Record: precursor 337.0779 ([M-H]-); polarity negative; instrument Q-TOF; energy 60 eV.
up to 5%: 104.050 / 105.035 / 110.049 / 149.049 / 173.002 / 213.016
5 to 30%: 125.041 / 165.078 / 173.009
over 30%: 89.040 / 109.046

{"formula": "C14H15FN4O3S", "smiles": "Cc1ccc(S(=O)(=O)Nc2cc3n(n2)CCN(C)C3=O)cc1F"}
